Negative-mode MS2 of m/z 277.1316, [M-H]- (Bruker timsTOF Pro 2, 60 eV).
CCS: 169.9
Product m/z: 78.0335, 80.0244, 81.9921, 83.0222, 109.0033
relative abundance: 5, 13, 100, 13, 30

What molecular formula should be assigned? C13H18N4O3
Product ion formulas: 109.0033 C4HN2O2-; 80.0244 C3H2N3-; 78.0335 C5H4N-
What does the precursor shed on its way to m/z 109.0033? C9H16N2O
Substructures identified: amide; pyrrolidine; pyrimidine
What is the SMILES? c1(=O)[nH]c(=O)[nH]c(C(=O)N2CC3CCCCC3C2)c1N
What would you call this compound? 5-amino-6-(octahydro-1H-isoindole-2-carbonyl)-1,2,3,4-tetrahydropyrimidine-2,4-dione
